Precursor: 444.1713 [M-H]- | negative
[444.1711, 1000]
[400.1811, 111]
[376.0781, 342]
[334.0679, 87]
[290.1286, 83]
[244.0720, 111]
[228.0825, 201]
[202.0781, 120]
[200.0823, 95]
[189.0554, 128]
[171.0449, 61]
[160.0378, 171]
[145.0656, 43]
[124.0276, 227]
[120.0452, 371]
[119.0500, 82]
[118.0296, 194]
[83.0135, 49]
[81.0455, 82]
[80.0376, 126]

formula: C26H24FN3O3
precursor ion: C26H23FN3O3-
smiles: O=C(O)c1cnc(CN(Cc2ccc(F)cc2)Cc2ccc(OCc3ccccc3)cc2)[nH]1
instrument: Orbitrap ID-X
collision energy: merged NCE 20/30/60
